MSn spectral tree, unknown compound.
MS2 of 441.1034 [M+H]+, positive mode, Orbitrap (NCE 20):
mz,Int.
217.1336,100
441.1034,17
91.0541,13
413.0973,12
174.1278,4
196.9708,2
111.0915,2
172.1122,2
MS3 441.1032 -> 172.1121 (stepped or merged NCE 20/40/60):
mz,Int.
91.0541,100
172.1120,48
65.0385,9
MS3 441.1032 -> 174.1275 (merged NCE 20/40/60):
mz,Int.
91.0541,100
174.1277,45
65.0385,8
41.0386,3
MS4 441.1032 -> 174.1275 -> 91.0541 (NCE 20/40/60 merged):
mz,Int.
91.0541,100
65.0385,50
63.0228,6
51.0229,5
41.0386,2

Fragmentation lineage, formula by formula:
C20H22BrN6O+ -(C8H8BrN5O)-> C12H14N+
C20H22BrN6O+ -(C8H6BrN5O)-> C12H16N+ -(C5H9N)-> C7H7+
1. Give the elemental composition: C20H21BrN6O
2. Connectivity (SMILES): O=C(NC1CCN(Cc2ccccc2)CC1)c1nnn(-c2ccc(Br)cc2)n1
